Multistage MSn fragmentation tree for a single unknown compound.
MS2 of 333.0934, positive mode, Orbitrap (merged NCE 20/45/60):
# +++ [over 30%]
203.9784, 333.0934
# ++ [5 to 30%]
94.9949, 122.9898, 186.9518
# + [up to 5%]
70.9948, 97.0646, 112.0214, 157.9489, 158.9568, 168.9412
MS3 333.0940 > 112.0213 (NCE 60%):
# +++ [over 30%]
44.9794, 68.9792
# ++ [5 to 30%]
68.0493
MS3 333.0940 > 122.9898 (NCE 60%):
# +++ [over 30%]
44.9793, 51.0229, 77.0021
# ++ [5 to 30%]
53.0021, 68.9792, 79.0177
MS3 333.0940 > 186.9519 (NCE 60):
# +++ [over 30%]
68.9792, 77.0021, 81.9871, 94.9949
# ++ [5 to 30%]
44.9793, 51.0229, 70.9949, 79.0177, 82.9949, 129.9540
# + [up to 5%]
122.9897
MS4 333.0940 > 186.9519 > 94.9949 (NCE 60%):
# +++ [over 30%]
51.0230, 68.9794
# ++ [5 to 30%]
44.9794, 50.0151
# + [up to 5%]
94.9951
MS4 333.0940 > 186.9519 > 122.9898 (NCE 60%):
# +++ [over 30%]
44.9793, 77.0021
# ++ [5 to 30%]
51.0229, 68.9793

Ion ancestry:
C13H21N2O4S2+ -(C7H18N2O3S)-> C6H3OS+
C13H21N2O4S2+ -(C7H18N2O)-> C6H3O3S2+ -(CO3S)-> C5H3S+
C13H21N2O4S2+ -(C7H18N2O)-> C6H3O3S2+ -(O2S)-> C6H3OS+
Precursor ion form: [M+H]+
What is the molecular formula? C13H20N2O4S2
Candidate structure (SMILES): O=S(N)(=O)c1cc(C)c(C(=O)N(C)CC2CCCOC2)s1
